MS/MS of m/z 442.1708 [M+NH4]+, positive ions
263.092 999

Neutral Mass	424.1369
Formula	C20H24O10
Precursor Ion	C20H28NO10+
Fragments	263.092 C14H15O5+
Class	Phenylpropanoids and polyketides > Coumarins and derivatives > Furanocoumarins
Np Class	Shikimates and Phenylpropanoids; Coumarins
Groups	phenol; alcohol; glycoside; benzene ring
Smiles	CC(C)(OC1OC(CO)C(O)C(O)C1O)C1Cc2cc3ccc(=O)oc3c(O)c2O1
Name	Isorutarin
Main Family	Rutaceae
Instrument	Orbitrap ID-X
Collision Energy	NCE 15
